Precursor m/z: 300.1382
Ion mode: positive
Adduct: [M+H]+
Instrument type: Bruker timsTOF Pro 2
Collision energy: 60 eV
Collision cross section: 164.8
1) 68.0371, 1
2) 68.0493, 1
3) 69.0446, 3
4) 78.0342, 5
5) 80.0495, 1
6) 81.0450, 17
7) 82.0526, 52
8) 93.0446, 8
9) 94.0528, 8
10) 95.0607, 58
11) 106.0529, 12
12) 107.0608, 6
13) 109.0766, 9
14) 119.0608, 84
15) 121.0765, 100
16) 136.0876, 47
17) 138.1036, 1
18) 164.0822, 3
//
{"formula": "C13H21N3O3S", "smiles": "CC(C)CS(=O)(=O)CC(=O)NC1CCc2nccn2C1"}
